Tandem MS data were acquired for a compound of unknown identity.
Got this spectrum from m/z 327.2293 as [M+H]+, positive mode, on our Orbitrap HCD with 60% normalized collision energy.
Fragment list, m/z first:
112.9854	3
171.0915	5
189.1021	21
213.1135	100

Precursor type [M+H]+; M(neutral) = 327.2293 - 1.0073 = 326.2220 Da.
For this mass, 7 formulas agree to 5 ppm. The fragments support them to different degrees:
C18H26N6 +0.4 ppm, 82%
C14H31FN2O5 +1.0 ppm, 78%
C10H30N8O2S +2.4 ppm, 82%
Rather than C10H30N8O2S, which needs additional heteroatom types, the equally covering C18H26N6 is selected (+0.4 ppm, RDBE 9).
Working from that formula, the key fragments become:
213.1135 C12H13N4+, loss of C6H14N2
171.0915 C11H11N2+, loss of C7H16N4
Which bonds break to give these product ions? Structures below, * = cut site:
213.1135 *N=C(*)Nc1nc(C)c2cc(CC)ccc2n1
171.0915 *c1nc(C)c2cc(CC)ccc2n1
The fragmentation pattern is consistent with CCCCN1CN=C(Nc2nc(C)c3cc(CC)ccc3n2)NC1, formula C18H26N6.
